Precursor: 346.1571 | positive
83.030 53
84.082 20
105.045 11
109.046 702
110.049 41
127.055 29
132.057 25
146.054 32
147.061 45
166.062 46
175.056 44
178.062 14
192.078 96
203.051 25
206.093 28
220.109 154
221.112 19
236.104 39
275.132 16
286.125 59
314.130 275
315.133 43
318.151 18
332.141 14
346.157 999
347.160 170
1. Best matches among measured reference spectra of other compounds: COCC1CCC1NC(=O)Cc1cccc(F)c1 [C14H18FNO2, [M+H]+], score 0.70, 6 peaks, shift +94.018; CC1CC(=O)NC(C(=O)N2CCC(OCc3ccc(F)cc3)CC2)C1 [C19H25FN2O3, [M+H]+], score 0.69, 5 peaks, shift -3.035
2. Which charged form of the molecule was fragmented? [M+H]+
3. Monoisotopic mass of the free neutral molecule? 345.1489
4. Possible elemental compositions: C18H20FN3O3 (+2.8 ppm), C10H25ClFN7OS (-4.5 ppm), C14H24F4NO2P (+5.1 ppm); 59 CHNOPSFCl formulas within 10 ppm
5. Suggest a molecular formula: C18H20FN3O3
6. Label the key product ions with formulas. 314.130 C17H17FN3O2+; 147.061 C10H8F+; 109.046 C7H6F+
7. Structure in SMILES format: COC(=O)c1ccc(N2CCCC(OCc3ccccc3F)C2)nn1
8. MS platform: Bruker timsTOF Pro 2
9. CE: stepped 20/40/60 eV
10. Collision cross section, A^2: 175.6
